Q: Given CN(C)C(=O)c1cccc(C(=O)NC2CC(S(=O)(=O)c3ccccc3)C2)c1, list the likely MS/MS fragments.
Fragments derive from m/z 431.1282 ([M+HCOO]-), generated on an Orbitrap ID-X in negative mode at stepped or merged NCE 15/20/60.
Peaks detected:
- > 30 %: 141.0009 [C6H5O2S-] 385.1228 [C20H21N2O4S-]
- 5–30 %: 44.9977 63.9619 [O2S-] 93.0341
